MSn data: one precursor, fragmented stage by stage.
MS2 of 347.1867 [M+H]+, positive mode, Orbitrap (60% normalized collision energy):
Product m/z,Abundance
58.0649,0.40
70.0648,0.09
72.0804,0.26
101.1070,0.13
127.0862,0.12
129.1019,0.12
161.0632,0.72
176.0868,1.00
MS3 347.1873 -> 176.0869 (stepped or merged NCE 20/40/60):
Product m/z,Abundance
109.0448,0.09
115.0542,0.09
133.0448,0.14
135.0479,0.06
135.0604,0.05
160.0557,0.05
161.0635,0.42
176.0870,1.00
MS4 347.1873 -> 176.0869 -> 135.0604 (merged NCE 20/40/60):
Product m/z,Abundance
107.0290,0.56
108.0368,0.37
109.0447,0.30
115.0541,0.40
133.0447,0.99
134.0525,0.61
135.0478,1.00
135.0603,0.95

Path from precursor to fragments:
C18H24FN4O2+ -(C7H13N3O2)-> C11H11FN+ -(C2H3N)-> C9H8F+
{"formula": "C18H23FN4O2", "smiles": "CC1CN(C(=O)NCCc2cn(C)c3cc(F)ccc23)CC(=O)N1C"}
